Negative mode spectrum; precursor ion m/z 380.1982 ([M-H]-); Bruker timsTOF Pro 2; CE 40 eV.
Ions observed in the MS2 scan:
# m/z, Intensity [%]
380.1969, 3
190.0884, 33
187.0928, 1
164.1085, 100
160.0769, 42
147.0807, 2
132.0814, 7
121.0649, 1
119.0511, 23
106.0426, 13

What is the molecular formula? C22H27N3O3
Which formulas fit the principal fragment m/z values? 190.0884 C11H12NO2-, 164.1085 C10H14NO-, 160.0769 C10H10NO-, 132.0814 C9H10N-, 119.0511 C8H7O-
Degrees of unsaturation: 11
Output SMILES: c1(CCC(C)NC(=O)NCc2ccc(N3CCCC3=O)cc2)ccc(O)cc1
